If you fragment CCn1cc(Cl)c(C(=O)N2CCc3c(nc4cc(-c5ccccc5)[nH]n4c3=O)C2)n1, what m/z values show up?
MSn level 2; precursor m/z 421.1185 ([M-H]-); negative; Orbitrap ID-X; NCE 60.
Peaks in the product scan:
# large [> 30 %]
41.9980	208.0757	219.0679	220.0757	265.1082
# medium [5–30 %]
100.9905	129.0218	221.0710	236.0819	237.1021	248.0820	249.0771	263.0918	276.0641	291.0878	421.1176
